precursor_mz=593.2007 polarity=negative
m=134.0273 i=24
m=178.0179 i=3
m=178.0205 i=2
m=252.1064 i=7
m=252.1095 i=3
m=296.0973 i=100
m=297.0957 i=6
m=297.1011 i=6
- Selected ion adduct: [2M-H]-
- Give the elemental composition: C14H19NO4S
- Formula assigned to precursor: C28H37N2O8S2-
- Double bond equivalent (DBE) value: 6
- Structure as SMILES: CC(CS(=O)(=O)N1CC(C)(C(=O)O)C1)c1ccccc1
- Instrument: Bruker timsTOF Pro 2
- Which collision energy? 20/40/60 eV combined
- CCS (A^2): 231.6
